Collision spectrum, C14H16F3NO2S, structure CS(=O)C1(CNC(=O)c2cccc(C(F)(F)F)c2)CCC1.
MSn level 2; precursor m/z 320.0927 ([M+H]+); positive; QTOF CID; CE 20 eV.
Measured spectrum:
Peak: 173.022 / 518 (C8H4F3O+), Peak: 190.048 / 119 (C8H7F3NO+), Peak: 256.095 / 1000 (C13H13F3NO+), Peak: 320.093 / 71 (C14H17F3NO2S+)
